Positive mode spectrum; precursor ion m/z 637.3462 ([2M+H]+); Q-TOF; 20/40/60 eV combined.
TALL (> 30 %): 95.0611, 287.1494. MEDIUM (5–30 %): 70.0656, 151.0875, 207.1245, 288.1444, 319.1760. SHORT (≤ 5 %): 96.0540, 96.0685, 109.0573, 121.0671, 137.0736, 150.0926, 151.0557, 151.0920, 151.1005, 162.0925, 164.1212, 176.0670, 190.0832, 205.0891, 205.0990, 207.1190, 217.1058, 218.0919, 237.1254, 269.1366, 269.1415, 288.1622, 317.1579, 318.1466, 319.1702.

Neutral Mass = 318.1692
Formula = C16H22N4O3
Name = 2-[5-(methoxymethyl)furan-2-yl]-N-[(1-methyl-1H-pyrazol-4-yl)methyl]pyrrolidine-1-carboxamide
Smiles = c1c(CNC(=O)N2CCCC2c2ccc(COC)o2)cnn1C
